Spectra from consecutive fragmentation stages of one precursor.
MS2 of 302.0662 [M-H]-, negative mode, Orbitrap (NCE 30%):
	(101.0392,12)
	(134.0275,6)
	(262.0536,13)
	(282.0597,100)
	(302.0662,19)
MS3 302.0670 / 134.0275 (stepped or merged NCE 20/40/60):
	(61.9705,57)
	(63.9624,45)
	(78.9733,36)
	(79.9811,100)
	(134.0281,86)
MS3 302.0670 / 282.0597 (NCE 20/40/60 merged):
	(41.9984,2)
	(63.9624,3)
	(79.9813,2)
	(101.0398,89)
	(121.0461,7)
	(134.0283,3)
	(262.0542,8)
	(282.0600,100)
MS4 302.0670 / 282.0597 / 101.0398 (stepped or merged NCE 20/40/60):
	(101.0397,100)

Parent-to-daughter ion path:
C13H14F2NO3S-, minus C9H6F2O gives C4H8NO2S-
C13H14F2NO3S-, minus FH gives C13H13FNO3S-, minus C5H8FNO3S gives C8H5-
Q: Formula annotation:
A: C13H15F2NO3S
Q: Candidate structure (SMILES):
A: CC1(S(=O)(=O)NC(=O)C(F)(F)Cc2ccccc2)CC1
